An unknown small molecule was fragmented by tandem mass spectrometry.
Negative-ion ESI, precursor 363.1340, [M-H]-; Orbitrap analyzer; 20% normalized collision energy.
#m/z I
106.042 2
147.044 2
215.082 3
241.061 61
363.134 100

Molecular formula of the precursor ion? C21H19N2O4-. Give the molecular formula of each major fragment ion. 241.061 C13H9N2O3-, 215.082 C12H11N2O2-. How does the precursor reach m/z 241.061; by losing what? C8H10O. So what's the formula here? C21H20N2O4. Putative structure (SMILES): COc1ccc(CC(=O)Nc2cccc(C(=O)NCc3ccco3)c2)cc1.
